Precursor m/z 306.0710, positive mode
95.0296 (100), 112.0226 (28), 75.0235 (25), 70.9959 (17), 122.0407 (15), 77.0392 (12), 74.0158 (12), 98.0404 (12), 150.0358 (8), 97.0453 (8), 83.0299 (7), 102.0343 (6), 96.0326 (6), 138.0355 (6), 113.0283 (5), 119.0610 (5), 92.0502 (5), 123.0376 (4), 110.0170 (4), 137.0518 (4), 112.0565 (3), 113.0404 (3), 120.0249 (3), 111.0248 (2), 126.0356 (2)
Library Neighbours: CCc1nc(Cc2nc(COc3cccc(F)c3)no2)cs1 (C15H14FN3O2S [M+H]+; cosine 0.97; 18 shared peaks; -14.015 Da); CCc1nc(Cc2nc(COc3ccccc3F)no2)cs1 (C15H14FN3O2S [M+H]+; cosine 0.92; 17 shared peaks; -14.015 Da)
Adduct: [M+H]+
Formula: C14H12FN3O2S
Fragments: 97.0453 C6H6F+, 95.0296 C6H4F+, 83.0299 C5H4F+
Smiles: Cc1nc(Cc2nc(COc3cccc(F)c3)no2)cs1
Instrument: Bruker timsTOF Pro 2
Collision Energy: 60 eV
Ccs: 163.8
